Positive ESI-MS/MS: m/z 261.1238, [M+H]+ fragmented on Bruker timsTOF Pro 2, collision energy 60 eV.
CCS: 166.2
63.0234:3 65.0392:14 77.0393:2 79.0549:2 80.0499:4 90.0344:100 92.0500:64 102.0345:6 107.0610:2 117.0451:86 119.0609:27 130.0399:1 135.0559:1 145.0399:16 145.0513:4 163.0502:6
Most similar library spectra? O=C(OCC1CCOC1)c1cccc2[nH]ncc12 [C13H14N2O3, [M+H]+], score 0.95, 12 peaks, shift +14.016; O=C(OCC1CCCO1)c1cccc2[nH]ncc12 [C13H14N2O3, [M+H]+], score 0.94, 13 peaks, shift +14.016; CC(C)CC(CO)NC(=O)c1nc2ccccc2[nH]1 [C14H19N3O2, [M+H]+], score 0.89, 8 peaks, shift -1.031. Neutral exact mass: 260.1161. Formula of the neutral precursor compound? C14H16N2O3. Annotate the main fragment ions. 145.0399 C8H5N2O+; 119.0609 C7H7N2+; 117.0451 C7H5N2+; 102.0345 C7H4N+; 65.0392 C5H5+. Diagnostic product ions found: 77.0393 = phenyl. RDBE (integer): 8. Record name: (oxan-3-yl)methyl 1H-indazole-4-carboxylate. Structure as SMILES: O=C(OCC1CCCOC1)c1cccc2[nH]ncc12.
